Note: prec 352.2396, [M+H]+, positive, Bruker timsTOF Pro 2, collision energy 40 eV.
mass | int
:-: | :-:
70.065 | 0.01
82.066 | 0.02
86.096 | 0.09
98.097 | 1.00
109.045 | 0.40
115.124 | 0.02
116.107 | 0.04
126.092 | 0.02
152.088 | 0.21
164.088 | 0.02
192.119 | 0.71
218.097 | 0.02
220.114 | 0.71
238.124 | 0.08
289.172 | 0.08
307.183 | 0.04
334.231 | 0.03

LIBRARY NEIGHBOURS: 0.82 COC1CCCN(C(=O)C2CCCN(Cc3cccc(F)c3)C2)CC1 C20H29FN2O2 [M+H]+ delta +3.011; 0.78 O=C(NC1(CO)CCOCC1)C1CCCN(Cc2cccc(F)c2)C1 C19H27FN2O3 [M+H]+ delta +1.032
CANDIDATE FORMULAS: C19H30FN3O2 (+0.3 ppm), C16H31F2N3O3 (-2.9 ppm), C14H28F3N7 (-10.0 ppm); 18 CHNOPSFCl formulas within 10 ppm
FORMULA: C19H30FN3O2
PRECURSOR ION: C19H31FN3O2+
FRAGMENTS: 307.183 C17H24FN2O2+, 289.172 C17H22FN2O+, 220.114 C13H15FNO+, 192.119 C12H15FN+, 152.088 C9H11FN+, 109.045 C7H6F+, 98.097 C6H12N+, 86.096 C5H12N+
GROUPS: amide, alcohol, tertiary amine, benzene ring, piperidine, aryl fluoride
SMILES: CN(C)CC(C)(O)CNC(=O)C1CCCN(Cc2cccc(F)c2)C1
